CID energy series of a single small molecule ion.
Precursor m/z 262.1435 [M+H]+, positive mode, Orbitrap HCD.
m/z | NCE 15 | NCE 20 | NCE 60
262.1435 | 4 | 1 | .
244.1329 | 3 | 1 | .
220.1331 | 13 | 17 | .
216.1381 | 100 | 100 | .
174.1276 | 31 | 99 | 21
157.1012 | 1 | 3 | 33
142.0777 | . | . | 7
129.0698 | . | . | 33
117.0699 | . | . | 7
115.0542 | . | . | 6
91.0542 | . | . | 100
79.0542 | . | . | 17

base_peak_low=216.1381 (C14H18NO+); base_peak_high=91.0542 (C7H7+)
Formula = C15H19NO3
Smiles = CC(=O)NC1(C(=O)O)CCC(c2ccccc2)CC1
